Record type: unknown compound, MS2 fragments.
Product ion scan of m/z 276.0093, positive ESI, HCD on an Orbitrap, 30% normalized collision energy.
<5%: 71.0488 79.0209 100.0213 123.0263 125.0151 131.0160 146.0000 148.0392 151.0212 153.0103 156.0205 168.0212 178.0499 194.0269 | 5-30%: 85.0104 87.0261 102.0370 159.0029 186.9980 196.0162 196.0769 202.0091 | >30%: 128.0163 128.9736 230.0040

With [M+H]+ as the ion type, we get M = 276.0093 - 1.0073 = 275.0020.
Against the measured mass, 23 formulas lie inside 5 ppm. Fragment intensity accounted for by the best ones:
C7H4F2N5O3P +0.2 ppm, 69%
C10H10ClNO4S +0.4 ppm, 98%
C9H10NO5PS +1.1 ppm, 98%
C7H12F2NO2PS2 +1.9 ppm, 93%
C6H11FNO6PS -3.1 ppm, 82%
Product-ion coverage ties C10H10ClNO4S with C9H10NO5PS; formula assigned as C10H10ClNO4S (+0.4 ppm, RDBE 6).
Fragment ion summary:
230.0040 C9H9ClNO2S+, loss of formic acid (or H2O + CO) (CH2O2)
202.0091 C8H9ClNOS+, loss of C2H2O3
128.9736 C5H2ClO2+, loss of C5H9NO2S
128.0163 C5H6NOS+, loss of C5H5ClO3
102.0370 C4H8NS+, loss of C6H3ClO4
We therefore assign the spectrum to O=C(NC1(C(=O)O)CCSC1)c1ccc(Cl)o1, a compound of formula C10H10ClNO4S.
